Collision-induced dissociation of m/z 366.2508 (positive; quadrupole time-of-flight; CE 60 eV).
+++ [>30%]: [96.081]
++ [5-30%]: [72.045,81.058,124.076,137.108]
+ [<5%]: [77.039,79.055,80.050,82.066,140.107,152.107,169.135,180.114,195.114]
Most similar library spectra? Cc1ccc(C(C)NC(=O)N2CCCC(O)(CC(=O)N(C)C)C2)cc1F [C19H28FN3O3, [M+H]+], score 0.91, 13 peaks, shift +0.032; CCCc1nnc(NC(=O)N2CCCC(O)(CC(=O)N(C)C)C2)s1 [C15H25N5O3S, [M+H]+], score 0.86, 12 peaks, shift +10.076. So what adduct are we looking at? [M+H]+. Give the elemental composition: C18H31N5O3. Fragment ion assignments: 137.108 C8H13N2+, 96.081 C6H10N+, 72.045 C3H6NO+. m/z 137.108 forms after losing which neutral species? C10H19N3O3. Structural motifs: amide, alcohol, urea, piperidine, pyrazole. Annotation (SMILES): Cc1nn(C)c(C)c1CCNC(=O)N1CCCC(O)(CC(=O)N(C)C)C1.
